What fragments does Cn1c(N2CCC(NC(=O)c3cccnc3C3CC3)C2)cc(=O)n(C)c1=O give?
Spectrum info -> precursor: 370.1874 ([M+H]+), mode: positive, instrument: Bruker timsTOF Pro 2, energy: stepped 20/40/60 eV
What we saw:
**tall, >30%** 118.0654	146.0606	208.1085	370.1885
**medium, 5-30%** 82.0296	91.0550	117.0578	151.0872
